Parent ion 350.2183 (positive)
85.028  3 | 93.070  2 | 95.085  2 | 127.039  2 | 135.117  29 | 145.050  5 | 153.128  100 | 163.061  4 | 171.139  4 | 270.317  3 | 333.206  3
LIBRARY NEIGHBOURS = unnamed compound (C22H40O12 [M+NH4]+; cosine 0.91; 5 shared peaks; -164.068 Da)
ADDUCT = [M+NH4]+
CANDIDATE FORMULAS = C14H28ClF3N2O (+0.7 ppm), C9H26ClFN8O2 (-2.0 ppm), C11H25N8O2P (+2.0 ppm), C12H24F4N4O2 (+2.8 ppm), C16H28O7 (+2.9 ppm); 15 CHNOPSFCl formulas within 5 ppm
FORMULA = C16H28O7
SMILES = C1(O)C(O)C(CO)OC(OC2CC(C(C)C)=CCC2(C)O)C1O
INSTRUMENT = Orbitrap ID-X
COLLISION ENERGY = NCE 15
